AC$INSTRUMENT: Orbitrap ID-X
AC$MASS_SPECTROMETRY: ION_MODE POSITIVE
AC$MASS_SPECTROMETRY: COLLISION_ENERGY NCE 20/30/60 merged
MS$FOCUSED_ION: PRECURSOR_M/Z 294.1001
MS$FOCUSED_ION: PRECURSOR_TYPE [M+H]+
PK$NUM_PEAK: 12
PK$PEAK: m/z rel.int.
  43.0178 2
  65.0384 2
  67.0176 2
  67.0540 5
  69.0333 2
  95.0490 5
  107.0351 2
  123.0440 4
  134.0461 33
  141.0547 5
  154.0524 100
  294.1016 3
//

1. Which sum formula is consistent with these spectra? C12H12FN5O3
2. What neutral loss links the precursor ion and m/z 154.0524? C7H8O3
3. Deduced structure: C#CC1(CO)OC(n2cnc3c(N)nc(F)nc32)CC1O
4. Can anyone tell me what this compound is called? Islatravir
